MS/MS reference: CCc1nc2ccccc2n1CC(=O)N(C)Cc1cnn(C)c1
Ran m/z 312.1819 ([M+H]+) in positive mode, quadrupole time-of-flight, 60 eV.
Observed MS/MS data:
Strong: [95.0614 / 147.0924 / 159.0925]
Medium: [119.0612 / 131.0616 / 132.0691 / 145.0769]
Weak: [144.0689]
